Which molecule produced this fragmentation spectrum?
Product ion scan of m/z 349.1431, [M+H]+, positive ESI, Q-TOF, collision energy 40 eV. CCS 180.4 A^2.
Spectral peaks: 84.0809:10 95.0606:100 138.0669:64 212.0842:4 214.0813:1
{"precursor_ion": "C17H22ClN4O2+", "diagnostic_ions": "84.0809 = tetrahydropyridinium (piperidine type)", "formula": "C17H21ClN4O2", "rdbe": "9", "smiles": "Cn1ccnc1CNC(=O)N1CCC(Oc2ccccc2Cl)CC1"}
